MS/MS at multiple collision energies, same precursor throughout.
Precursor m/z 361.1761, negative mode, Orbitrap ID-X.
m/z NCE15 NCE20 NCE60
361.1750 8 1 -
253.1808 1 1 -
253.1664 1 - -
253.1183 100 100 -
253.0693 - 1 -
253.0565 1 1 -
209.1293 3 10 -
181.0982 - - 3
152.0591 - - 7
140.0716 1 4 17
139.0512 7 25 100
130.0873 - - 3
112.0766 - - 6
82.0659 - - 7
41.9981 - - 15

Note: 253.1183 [C12H17N2O4-] is the top peak at low CE, replaced by 139.0512 [C6H7N2O2-] once the energy is high.
1. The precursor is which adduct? [M-H]-
2. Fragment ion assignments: 253.1183 C12H17N2O4-, 209.1293 C11H17N2O2-, 140.0716 C7H10NO2-, 139.0512 C6H7N2O2-, 41.9981 CNO-
3. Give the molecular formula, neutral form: C19H26N2O5
4. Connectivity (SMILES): CC(C)CC(NC(=O)C1CCCN1C(=O)OCc1ccccc1)C(=O)O
5. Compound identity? Prolylleucine
